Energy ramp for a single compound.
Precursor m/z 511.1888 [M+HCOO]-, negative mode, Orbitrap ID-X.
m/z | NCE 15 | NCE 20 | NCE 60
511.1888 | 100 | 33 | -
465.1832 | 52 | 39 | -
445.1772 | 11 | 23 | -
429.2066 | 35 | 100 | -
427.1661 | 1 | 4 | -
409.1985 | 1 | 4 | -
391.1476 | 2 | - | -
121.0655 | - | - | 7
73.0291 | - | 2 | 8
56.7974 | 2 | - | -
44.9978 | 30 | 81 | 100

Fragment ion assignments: 465.1832 C25H31ClFO5-; 445.1772 C25H30ClO5-; 429.2066 C25H30FO5-; 44.9978 CHO2-. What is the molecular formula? C25H32ClFO5. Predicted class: Lipids and lipid-like molecules > Steroids and steroid derivatives > Pregnane steroids. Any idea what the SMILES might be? CCC(=O)OC1(C(=O)CCl)C(C)CC2C3CCC4=CC(=O)C=CC4(C)C3(F)C(O)CC21C. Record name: Clobetasol propionate.
